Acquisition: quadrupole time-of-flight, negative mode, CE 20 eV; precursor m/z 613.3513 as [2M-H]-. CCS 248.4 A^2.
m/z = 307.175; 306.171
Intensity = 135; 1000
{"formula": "C17H25NO4", "fragments": "306.171 C17H24NO4-"}
